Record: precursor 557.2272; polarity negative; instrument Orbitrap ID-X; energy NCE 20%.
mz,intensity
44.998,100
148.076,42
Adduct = [M+HCOO]-
Neutral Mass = 512.2287
Formula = C29H31F3N2O3
Fragments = 148.076 C9H10NO-
Name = Almorexant
Smiles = O=C(NC)C(c1ccccc1)N1CCc2cc(OC)c(OC)cc2C1CCc1ccc(C(F)(F)F)cc1
